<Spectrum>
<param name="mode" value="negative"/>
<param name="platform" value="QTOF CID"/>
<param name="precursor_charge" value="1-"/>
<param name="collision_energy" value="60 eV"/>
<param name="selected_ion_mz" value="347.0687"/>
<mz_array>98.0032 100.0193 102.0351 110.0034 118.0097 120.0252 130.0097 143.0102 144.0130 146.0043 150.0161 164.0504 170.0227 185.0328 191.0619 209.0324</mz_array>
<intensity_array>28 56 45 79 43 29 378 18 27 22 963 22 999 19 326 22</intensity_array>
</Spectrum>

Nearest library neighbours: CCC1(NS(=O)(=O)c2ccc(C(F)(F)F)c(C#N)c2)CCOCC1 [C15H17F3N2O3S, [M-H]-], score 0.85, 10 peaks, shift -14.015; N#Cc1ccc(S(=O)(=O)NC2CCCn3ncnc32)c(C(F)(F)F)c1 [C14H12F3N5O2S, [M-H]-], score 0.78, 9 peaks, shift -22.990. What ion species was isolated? [M-H]-. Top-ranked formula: C14H15F3N2O3S. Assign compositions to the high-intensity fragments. 170.0227 C8H3F3N-, 150.0161 C8H2F2N-, 130.0097 C8HFN-, 102.0351 C7H4N-, 100.0193 C7H2N-. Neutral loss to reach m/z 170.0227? C6H11NO3S. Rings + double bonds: 7. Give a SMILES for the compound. COC1CCC(NS(=O)(=O)c2ccc(C(F)(F)F)c(C#N)c2)C1. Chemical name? 3-cyano-N-(3-methoxycyclopentyl)-4-(trifluoromethyl)benzene-1-sulfonamide.
